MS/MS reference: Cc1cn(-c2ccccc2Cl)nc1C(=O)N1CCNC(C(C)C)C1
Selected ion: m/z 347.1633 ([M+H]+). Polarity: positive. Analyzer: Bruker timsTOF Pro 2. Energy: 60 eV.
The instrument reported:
small peaks: 130.0651	139.0061	150.0113	157.0534	176.0148
mid-size peaks: 111.0002 [C6H4Cl+]	128.0519	129.0573	138.0113	151.0186	162.0111 [C9H5ClN+]	164.0269	184.0637
big peaks: 155.0611 [C10H7N2+]	218.0490 [C11H9ClN3+]	219.0336 [C11H8ClN2O+]
